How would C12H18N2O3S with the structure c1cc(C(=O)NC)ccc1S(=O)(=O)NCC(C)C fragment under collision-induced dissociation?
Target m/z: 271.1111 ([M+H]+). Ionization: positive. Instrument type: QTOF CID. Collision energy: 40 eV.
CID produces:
77.0387		0.872
92.0497		0.259
93.0338		0.222
103.0180		0.258
104.0256		0.403
105.0337		0.760
105.0578		0.168
120.0449		0.716
121.0291		0.714
134.0608		0.151
135.0683		0.724
139.9928		0.165
141.0006		0.135
176.1078		1.000
184.0071		0.393
240.0690		0.127
CCS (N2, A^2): 170.1
